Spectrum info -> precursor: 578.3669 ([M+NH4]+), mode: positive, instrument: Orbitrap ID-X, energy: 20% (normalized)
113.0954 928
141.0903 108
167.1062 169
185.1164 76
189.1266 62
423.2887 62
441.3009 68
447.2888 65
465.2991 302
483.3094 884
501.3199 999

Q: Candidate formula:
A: C32H48O8
Q: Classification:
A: Steroids and steroid derivatives
Q: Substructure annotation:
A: ester; ketone; alcohol; steroid-type tetracycle
Q: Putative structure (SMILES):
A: CC(=O)OC(C)(C)CCC(=O)C(C)(O)C1C(O)CC2(C)C3CC=C4C(CC(O)C(=O)C4(C)C)C3(C)C(=O)CC12C
Q: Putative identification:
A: Dihydrocucurbitacin b
Q: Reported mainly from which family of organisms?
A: Cucurbitaceae
